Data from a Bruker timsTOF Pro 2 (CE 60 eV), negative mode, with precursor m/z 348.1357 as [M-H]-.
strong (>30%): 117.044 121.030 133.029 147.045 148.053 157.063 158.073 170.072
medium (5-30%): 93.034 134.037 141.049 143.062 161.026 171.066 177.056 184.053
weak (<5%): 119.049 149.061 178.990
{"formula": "C20H19N3O3", "name": "N-[4-(1H-imidazol-4-yl)phenyl]-7-methoxy-3,4-dihydro-2H-1-benzopyran-3-carboxamide", "smiles": "COc1ccc2c(c1)OCC(C(=O)Nc1ccc(-c3c[nH]cn3)cc1)C2"}
